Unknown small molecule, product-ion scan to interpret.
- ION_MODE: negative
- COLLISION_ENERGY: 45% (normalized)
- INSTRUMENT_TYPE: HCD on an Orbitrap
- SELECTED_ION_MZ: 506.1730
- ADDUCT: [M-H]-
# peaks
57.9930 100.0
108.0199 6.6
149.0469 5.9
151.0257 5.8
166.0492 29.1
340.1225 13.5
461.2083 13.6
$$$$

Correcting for [M-H]-, the parent compound comes out at 506.1730 + 1.0073 = 507.1803 Da.
Accurate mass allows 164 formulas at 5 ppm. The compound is C23H25N9O3S (+0.3 ppm, 16 rings plus double bonds).
Working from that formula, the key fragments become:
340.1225 C17H18N5OS-, loss of C6H6N4O2
151.0257 C5H3N4O2-, loss of C18H21N5OS
149.0469 C6H5N4O-, loss of C17H19N5O2S
108.0199 C4H2N3O-, loss of C19H22N6O2S
57.9930 CNO2-, loss of C22H24N8OS
Substructures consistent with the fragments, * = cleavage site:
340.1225 *Cc1cc2nc(-c3ccc(NC)nc3)nc(N3CCOCC3)c2s1
151.0257 *N(*)c1ncc(C(=O)NO)cn1
149.0469 *NC(=O)c1cnc(N(*)C)nc1
57.9930 *C(=O)NO
Taken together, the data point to CNc1ccc(-c2nc(N3CCOCC3)c3sc(CN(C)c4ncc(C(=O)NO)cn4)cc3n2)cn1 (C23H25N9O3S).
